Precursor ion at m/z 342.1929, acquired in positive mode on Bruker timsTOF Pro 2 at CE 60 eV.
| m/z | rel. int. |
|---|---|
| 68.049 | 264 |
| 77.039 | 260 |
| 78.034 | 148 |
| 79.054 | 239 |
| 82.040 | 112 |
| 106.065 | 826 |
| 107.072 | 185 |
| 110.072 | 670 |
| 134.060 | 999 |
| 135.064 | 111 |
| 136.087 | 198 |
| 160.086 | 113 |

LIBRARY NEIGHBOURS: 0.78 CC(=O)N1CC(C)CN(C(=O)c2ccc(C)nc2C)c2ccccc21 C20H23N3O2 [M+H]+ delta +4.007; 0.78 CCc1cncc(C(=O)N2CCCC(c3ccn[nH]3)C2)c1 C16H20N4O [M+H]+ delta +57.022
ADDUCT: [M+H]+
CANDIDATE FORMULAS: C9H25FN9O2P (+1.0 ppm), C18H23N5O2 (+1.3 ppm), C13H26F3N5S (-1.4 ppm); 32 CHNOPSFCl formulas within 10 ppm
FORMULA: C18H23N5O2
PRECURSOR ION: C18H24N5O2+
FRAGMENTS: 160.086 C9H10N3+, 136.087 C7H10N3+, 134.060 C8H8NO+, 110.072 C5H8N3+, 106.065 C7H8N+, 78.034 C5H4N+, 77.039 C6H5+, 68.049 C4H6N+
RDBE: 10
GROUPS: amide, methoxy, pyridine, pyrrolidine
SMILES: COC1CC(c2nc(C3CC3)n[nH]2)N(C(=O)Cc2ccc(C)nc2)C1
